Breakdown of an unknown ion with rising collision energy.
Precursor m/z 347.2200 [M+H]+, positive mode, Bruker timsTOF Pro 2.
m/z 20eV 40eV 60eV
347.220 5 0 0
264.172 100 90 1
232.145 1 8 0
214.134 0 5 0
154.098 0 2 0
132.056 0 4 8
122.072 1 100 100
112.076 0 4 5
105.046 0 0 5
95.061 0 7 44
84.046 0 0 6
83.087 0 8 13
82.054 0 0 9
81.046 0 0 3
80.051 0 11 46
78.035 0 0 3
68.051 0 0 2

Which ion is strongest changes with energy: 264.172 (C14H22N3O2+) at the low end, 122.072 (C6H8N3+) at the high end.
FRAGMENTS: 264.172 C14H22N3O2+, 122.072 C6H8N3+, 95.061 C5H7N2+, 83.087 C6H11+, 80.051 C5H6N+
FORMULA: C17H26N6O2
SMILES: COC1CC(c2nncn2C)N(Cc2noc(C3CCCCC3)n2)C1
